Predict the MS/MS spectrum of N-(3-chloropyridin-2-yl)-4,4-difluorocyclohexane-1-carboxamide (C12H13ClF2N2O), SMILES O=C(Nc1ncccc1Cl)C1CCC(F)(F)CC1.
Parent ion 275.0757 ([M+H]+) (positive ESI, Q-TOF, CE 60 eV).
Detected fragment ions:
```
77.039 = 54% "C6H5+"
79.054 = 82% "C6H7+"
93.045 = 43% "C5H5N2+"
99.061 = 66% "C6H8F+"
111.995 = 76% "C5H3ClN+"
129.022 = 100% "C5H6ClN2+"
```
CCS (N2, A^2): 158.5
